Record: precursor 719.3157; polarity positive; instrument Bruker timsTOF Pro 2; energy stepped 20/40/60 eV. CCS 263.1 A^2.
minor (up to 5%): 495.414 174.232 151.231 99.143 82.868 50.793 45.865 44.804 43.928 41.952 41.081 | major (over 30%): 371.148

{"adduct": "[2M+Na]+", "formula": "C17H24N4O2S", "groups": "amide, tertiary amine, thioether, benzene ring, morpholine, imidazole", "smiles": "CSCCC(NC(=O)C1COCCN1C)c1nc2ccccc2[nH]1"}
